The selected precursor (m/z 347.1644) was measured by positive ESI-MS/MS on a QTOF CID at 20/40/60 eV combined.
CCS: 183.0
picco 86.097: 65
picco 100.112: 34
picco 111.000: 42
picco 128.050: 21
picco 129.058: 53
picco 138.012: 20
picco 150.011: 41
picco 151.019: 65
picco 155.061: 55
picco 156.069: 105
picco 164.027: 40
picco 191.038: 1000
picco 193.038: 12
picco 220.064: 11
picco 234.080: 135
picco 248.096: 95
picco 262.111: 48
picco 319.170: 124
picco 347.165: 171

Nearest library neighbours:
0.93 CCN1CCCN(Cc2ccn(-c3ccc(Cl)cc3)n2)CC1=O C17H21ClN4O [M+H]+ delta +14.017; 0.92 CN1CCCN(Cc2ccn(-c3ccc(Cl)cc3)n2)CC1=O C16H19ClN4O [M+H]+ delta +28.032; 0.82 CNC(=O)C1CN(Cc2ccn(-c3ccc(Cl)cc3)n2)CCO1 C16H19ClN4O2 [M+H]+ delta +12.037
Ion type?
[M+H]+
Which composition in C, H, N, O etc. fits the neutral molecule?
C18H23ClN4O
Q: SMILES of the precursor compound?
CCCN1CCCN(Cc2ccn(-c3ccc(Cl)cc3)n2)CC1=O
